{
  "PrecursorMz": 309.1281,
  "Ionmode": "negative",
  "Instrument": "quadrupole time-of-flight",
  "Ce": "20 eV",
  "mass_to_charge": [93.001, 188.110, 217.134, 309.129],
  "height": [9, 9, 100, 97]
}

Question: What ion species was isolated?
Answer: [M-H]-
Question: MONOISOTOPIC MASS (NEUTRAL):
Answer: 310.1351
Question: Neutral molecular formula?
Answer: C15H22N2O3S
Question: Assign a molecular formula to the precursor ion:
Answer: C15H21N2O3S-
Question: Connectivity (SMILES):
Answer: CCS(=O)(=O)N1CCC(NC(=O)c2cccc(C)c2)CC1
Question: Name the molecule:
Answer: N-[1-(ethanesulfonyl)piperidin-4-yl]-3-methylbenzamide
